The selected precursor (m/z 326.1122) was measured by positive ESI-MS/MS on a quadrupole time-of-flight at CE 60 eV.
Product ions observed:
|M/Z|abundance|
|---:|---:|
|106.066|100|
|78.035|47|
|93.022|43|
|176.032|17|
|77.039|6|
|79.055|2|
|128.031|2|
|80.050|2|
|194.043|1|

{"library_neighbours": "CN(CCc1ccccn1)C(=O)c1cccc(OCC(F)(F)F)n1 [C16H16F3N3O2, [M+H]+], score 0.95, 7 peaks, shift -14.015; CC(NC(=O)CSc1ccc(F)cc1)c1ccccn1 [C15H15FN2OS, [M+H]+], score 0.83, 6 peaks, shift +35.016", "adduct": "[M+H]+", "formula": "C15H14F3N3O2", "fragments": "176.032 C7H5F3NO+", "smiles": "C(F)(F)(F)COc1cccc(C(=O)NC(C)c2ccccn2)n1"}
